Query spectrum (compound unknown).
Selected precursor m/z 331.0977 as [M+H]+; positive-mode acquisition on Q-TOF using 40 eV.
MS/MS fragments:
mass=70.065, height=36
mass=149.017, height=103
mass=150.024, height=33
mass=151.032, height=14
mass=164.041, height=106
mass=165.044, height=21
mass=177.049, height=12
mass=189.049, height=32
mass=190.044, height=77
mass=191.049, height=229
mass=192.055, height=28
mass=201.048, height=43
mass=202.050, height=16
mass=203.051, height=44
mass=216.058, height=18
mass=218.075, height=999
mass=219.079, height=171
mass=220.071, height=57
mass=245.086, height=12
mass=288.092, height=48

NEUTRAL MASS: 330.0899
PRECURSOR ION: C14H15N6O2S+
NEUTRAL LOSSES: CHNO (isocyanic acid) to 288.092
DIAGNOSTIC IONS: 70.065 = pyrrolinium (proline/pyrrolidine immonium)
FORMULA: C14H14N6O2S
SMILES: Cc1cc2c(N3CCCC3c3nc(C(N)=O)no3)ncnc2s1
